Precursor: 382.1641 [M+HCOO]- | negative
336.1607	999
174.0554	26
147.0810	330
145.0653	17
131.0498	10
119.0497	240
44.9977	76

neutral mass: 337.1678
formula: C21H23NO3
fragments: 336.1607 C21H22NO3-, 147.0810 C10H11O-, 119.0497 C8H7O-
groups: amide, phenol, methoxy, benzene ring
smiles: C1Cc2c(O)cccc2C(C(=O)NC2(c3cccc(OC)c3)CC2)C1
instrument: Orbitrap ID-X
collision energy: NCE 15/20/60 merged
